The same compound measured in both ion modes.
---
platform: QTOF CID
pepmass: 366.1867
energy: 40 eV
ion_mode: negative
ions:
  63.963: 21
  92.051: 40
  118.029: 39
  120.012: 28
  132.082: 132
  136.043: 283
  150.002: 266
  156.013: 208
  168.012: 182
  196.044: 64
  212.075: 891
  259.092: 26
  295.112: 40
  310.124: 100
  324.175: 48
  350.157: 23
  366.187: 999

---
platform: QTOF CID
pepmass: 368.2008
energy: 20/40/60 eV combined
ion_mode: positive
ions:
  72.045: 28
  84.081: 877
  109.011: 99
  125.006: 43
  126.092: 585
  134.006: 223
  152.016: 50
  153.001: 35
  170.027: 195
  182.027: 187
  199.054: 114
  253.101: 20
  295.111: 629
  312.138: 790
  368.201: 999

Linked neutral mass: 367.1940 from 366.1867 as [M-H]-, 367.1935 from 368.2008 as [M+H]+
Formula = C18H29N3O3S
Fragments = from the [M-H]- precursor, 212.075 C10H14NO2S-; 168.012 C7H6NO2S-; 156.013 C6H6NO2S-; 150.002 C7H4NOS-; 136.043 C4H10NO2S-
Smiles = CC(=O)N1CCC(NCc2ccccc2S(=O)(=O)NC(C)(C)C)CC1
